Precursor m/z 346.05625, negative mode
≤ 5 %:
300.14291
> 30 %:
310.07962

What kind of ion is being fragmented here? [M+Cl]-
Possible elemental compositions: C17H11F2N3O (-0.5 ppm), C7H9F4N9O (+0.7 ppm), C7H17F4N5S2 (+2.2 ppm), C20H10FN3 (+3.1 ppm), C10H8F3N9 (+4.4 ppm); 26 CHNOPSFCl formulas within 5 ppm
What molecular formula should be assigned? C17H11F2N3O
Putative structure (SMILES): O=C(Nc1cnc(-c2ccccc2)nc1)c1ccc(F)c(F)c1
Which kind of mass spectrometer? Orbitrap ID-X
Which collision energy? NCE 20%
